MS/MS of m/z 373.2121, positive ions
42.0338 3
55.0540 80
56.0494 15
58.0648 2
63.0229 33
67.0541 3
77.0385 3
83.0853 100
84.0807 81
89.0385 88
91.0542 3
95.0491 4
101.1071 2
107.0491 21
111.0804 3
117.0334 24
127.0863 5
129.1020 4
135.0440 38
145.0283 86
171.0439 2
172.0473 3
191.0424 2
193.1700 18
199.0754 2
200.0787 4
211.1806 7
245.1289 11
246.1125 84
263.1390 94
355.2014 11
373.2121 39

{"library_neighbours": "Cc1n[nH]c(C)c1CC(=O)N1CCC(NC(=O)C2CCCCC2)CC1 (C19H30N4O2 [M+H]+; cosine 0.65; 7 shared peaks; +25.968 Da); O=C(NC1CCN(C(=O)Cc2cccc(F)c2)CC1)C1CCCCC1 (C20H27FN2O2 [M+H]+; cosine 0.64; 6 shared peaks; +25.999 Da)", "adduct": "[M+H]+", "formula": "C21H28N2O4", "rdbe": "9", "smiles": "O=C(O)c1ccc(CC(=O)N2CCC(NC(=O)C3CCCCC3)CC2)cc1", "instrument": "Orbitrap ID-X, MSn scans merged into one pseudo-MS2", "collision_energy": "stepped or merged NCE 20/30/40/60"}
